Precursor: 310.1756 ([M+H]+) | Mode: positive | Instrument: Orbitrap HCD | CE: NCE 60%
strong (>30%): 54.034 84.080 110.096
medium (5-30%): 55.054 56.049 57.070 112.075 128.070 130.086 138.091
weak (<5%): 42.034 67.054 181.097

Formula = C15H23N3O4
Smiles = C(NC(=O)N1CCCC(C(=O)O)C1)c1nc(C(C)(C)C)co1
